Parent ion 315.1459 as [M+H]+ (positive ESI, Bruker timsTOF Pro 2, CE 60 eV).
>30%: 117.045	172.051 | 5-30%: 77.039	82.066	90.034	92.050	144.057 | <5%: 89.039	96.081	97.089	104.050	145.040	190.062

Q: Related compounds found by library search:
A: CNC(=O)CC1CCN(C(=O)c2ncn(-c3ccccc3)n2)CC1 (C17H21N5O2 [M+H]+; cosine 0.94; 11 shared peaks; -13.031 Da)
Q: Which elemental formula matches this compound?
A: C16H18N4O3
Q: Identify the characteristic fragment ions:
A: 77.039 = phenyl
Q: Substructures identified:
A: carboxylic acid; amide; benzene ring; piperidine
Q: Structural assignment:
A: CC1(C(=O)O)CCCN(C(=O)c2ncn(-c3ccccc3)n2)C1
